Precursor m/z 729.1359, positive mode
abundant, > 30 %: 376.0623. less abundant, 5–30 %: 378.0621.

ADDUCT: [2M+Na]+
FORMULA: C19H15NO4S
FRAGMENTS: 376.0623 C19H15NNaO4S+
INSTRUMENT: Bruker timsTOF Pro 2
COLLISION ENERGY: 40 eV
CCS: 245.0
